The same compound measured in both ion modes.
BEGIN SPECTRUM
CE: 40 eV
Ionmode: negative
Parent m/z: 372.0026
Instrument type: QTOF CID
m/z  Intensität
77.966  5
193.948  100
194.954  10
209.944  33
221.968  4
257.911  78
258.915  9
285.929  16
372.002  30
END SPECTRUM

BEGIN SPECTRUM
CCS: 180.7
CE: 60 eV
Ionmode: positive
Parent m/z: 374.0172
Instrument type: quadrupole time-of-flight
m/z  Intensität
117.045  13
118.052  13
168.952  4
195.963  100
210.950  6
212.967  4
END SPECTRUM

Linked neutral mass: 373.0099 from 372.0026 as [M-H]-; 373.0099 from 374.0172 as [M+H]+
Formula	C13H16BrN3O3S
Fragments	from the [M-H]- precursor, 285.929 C8H5BrN3O2S-; 257.911 C7H3BrN2O2S-; 193.948 C7H3BrN2-; 77.966 NO2S-
Smiles	c12cc(Br)cnc1[nH]cc2S(=O)(=O)N1CC(C)(OCC)C1
